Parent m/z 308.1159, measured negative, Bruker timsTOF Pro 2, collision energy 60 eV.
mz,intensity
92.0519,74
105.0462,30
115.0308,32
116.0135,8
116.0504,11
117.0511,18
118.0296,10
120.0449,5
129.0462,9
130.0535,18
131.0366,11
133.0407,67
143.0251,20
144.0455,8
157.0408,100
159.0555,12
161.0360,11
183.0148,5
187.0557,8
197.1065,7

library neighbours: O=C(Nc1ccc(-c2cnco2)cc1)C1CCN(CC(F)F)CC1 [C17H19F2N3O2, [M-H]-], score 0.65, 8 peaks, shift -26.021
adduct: [M-H]-
formula: C16H15N5O2
fragments: 157.0408 C9H5N2O-, 133.0407 C7H5N2O-, 92.0519 C6H6N-
smiles: Cc1cncc(C(=O)Nc2ccc(-n3cc(CO)nn3)cc2)c1
